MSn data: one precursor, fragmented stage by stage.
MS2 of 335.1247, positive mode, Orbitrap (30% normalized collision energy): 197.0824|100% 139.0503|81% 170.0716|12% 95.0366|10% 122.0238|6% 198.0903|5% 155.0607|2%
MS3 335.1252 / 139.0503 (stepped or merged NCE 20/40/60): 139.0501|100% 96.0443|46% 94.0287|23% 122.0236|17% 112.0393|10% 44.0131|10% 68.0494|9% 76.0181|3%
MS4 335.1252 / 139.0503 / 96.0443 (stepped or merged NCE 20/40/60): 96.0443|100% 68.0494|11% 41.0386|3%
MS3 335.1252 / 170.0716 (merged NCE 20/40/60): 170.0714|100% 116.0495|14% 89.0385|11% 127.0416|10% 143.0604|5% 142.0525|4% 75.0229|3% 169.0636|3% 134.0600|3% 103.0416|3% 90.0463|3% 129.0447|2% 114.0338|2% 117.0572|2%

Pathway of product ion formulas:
C17H15N6O2+, minus C11H8N4 gives C6H7N2O2+, minus CHNO gives C5H6NO+
adduct: [M+H]+
formula: C17H14N6O2
smiles: C(=O)(Nc1[nH]nc2c1c(-c1ccccc1)nn2C)c1cncc(O)c1
